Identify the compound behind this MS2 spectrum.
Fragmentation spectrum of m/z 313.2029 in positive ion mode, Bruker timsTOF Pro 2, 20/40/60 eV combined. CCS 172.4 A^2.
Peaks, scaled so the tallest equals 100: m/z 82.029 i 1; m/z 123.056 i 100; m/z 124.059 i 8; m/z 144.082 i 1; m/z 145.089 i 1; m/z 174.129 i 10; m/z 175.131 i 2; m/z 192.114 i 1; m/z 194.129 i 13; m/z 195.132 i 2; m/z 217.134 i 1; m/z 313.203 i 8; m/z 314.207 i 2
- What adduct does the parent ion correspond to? [M+H]+
- What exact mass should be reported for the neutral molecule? 312.1950
- The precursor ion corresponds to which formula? C18H25N4O+
- Assigned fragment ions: 194.129 C10H16N3O+; 174.129 C12H16N+; 123.056 C6H7N2O+
- Which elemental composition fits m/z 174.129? C12H16N+
- Which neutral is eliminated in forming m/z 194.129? C8H9N
- Anyone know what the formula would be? C18H24N4O
- Count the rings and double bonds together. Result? 9
- Annotated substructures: amide; aniline nitrogen; benzene ring; pyrazole
- Which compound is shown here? 4-(1,3-dimethyl-1H-pyrazole-4-carbonyl)-3-ethyl-1-methyl-2,3,4,5-tetrahydro-1H-1,4-benzodiazepine
- Inferred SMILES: c1c(C(=O)N2Cc3ccccc3N(C)CC2CC)c(C)nn1C
